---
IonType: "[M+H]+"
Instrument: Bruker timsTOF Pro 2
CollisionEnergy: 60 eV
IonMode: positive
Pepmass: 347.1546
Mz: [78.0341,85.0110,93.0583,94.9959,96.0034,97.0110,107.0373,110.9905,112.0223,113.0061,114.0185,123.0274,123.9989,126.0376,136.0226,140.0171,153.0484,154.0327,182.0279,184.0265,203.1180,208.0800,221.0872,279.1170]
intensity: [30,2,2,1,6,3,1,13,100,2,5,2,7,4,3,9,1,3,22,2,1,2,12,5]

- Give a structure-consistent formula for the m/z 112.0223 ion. C5H6NS+
- Which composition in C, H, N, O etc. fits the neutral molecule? C17H22N4O2S
- double_bond_equivalents: 9
- Give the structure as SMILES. CC(=O)NCc1ccc(C(=O)N2CCCCC2Cn2cccn2)s1
- Give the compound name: N-[(5-{2-[(1H-pyrazol-1-yl)methyl]piperidine-1-carbonyl}thiophen-2-yl)methyl]acetamide
